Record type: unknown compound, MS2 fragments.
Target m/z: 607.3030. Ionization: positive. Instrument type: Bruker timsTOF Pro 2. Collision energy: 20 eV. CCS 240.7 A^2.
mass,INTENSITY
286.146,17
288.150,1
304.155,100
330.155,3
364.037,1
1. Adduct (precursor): [2M+H]+
2. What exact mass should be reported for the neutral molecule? 303.1471
3. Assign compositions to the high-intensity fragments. 304.155 C17H22NO4+, 286.146 C17H20NO3+
4. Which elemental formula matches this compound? C17H21NO4
5. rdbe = 8
6. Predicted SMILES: O=C(O)C(CNC(=O)C1COc2ccccc2C1)CC1CC1
